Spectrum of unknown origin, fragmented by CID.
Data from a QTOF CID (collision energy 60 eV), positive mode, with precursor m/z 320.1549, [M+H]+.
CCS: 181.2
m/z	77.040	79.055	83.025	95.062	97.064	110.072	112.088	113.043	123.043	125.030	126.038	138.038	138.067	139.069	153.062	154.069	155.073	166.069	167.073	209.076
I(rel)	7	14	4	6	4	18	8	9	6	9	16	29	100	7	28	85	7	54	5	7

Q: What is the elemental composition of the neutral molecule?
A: C15H21N5OS
Q: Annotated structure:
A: c1(CCNC(=O)Nc2cc(C)nn2C)nc2c(s1)CCCC2
